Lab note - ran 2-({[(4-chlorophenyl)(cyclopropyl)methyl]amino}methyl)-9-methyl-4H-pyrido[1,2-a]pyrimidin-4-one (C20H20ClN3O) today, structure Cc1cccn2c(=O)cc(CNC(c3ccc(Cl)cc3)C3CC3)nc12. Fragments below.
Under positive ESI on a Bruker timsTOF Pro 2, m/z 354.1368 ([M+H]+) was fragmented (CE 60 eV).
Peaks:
115.0550 59
125.0161 97
127.0559 20
128.0629 39
129.0703 100
130.0782 95
137.0167 5
165.0469 7
